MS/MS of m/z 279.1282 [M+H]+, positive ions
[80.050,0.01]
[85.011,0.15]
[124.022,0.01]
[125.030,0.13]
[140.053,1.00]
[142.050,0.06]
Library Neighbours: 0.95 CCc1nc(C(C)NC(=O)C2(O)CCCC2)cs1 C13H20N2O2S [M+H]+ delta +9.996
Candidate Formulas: C10H19FN4O2S (-1.3 ppm), C13H18N4OS (+2.8 ppm), C11H23N2O2PS (-3.1 ppm), C8H18F4N4S (+7.5 ppm); 21 CHNOPSFCl formulas within 10 ppm
Formula: C13H18N4OS
Groups: secondary amine, thiazole
Smiles: CCc1nc(C(C)NCc2nc(C3CC3)no2)cs1
Instrument: Bruker timsTOF Pro 2
Collision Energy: stepped 20/40/60 eV
Ccs: 161.3
